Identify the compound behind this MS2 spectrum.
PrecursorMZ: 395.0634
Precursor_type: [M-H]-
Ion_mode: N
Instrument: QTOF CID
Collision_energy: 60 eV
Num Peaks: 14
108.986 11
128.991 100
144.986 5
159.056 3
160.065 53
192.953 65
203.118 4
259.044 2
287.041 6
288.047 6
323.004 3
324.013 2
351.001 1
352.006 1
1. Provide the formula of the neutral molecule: C18H18ClFN2O3S
2. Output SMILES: CCCN1C(=O)CCc2cc(NS(=O)(=O)c3ccc(Cl)c(F)c3)ccc21
